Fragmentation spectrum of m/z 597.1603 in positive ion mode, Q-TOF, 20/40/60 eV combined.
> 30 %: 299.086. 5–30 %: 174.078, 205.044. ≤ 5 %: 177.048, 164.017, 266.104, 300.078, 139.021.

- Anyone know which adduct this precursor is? [2M+H]+
- Assigned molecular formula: C16H14N2O2S
- What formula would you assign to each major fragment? 205.044 C10H9N2OS+, 177.048 C9H9N2S+
- IHD? 11
- Suggested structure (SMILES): Oc1ccccc1SCc1nnc(Cc2ccccc2)o1
